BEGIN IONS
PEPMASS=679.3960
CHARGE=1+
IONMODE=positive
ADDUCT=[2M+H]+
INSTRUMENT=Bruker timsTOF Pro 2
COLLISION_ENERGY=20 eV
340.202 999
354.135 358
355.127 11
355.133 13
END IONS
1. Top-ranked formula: C20H25N3O2
2. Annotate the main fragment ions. 340.202 C20H26N3O2+
